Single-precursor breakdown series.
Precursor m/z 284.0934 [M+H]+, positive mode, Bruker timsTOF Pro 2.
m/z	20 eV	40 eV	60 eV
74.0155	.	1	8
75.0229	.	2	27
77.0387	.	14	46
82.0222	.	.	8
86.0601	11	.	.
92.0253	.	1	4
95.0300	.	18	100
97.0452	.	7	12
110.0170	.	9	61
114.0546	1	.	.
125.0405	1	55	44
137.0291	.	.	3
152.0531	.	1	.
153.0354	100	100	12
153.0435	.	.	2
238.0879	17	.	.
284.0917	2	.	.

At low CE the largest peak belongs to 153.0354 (C8H6FO2+); by high CE, 95.0300 (C6H4F+) is largest.
Which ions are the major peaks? 238.0879 C12H13FNO3+; 153.0354 C8H6FO2+; 125.0405 C7H6FO+; 110.0170 C6H3FO+; 97.0452 C6H6F+; 95.0300 C6H4F+; 86.0601 C4H8NO+; 77.0387 C6H5+
So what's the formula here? C13H14FNO5
Suggested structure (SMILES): COc1cc(C(=O)NC2CCOC2C(=O)O)ccc1F
